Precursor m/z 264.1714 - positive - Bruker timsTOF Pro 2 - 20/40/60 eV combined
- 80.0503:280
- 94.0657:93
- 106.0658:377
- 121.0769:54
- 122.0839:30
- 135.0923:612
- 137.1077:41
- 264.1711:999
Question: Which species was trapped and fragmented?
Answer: [M+H]+
Question: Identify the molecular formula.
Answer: C14H21N3O2
Question: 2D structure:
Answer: CC(c1ccncc1)N(C)C(=O)NC1CCOCC1
